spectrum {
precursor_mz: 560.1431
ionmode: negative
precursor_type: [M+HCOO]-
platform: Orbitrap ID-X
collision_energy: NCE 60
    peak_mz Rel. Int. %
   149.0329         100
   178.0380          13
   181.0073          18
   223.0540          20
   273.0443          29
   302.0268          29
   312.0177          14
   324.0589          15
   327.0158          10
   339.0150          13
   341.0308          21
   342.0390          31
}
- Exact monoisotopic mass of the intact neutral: 515.1450
- Ion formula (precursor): C22H25F3N5O7S-
- Fragmentation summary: 149.0329 C5H4F3N2-
- Loss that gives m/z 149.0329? C17H21N3O7S
- Anyone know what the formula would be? C21H24F3N5O5S
- Connectivity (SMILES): Cc1[nH]nc(C(F)(F)F)c1Cc1sc2c(c1C(=O)N1CC(C)(O)CO1)c(=O)n(C)c(=O)n2C(C)C
